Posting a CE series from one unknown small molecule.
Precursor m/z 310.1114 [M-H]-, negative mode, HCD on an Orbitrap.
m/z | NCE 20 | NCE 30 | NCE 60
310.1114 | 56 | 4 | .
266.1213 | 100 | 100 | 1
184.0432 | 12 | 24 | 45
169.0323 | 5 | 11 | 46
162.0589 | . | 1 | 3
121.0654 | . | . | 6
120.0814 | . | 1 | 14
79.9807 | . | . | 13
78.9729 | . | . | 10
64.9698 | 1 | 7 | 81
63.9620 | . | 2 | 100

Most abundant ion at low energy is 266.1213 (C14H20NO2S-); at high energy it is 63.9620 (O2S-).
- Which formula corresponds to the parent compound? C15H21NO4S
- Proposed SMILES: Cc1ccc(C)c(S(=O)(=O)N2CCCC2CCC(=O)O)c1
